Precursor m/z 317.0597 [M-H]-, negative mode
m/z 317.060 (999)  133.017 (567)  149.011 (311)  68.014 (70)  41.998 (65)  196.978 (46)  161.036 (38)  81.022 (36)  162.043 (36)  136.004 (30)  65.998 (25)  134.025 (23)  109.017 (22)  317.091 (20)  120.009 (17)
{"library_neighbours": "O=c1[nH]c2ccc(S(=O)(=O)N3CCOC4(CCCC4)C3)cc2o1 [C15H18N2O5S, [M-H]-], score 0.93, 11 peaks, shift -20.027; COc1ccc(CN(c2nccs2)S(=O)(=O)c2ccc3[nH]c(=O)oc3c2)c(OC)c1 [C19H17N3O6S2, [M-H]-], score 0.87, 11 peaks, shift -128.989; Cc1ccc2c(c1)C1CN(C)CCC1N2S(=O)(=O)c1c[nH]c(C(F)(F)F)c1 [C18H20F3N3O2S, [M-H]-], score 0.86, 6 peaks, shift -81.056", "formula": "C15H14N2O4S", "diagnostic_ions": "41.998 = cyanate", "smiles": "[nH]1c(=O)oc2cc(S(=O)(=O)N(C)Cc3ccccc3)ccc12", "instrument": "Orbitrap ID-X", "collision_energy": "NCE 20/45/60 merged"}
